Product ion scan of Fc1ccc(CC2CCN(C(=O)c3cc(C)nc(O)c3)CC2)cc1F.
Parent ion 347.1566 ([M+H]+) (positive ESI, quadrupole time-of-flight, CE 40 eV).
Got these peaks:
92.0501: 14
109.0527: 27
110.0606: 52
127.0359: 17
136.0400: 11
210.1094: 23
329.1470: 25
347.1575: 100
CCS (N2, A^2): 186.0
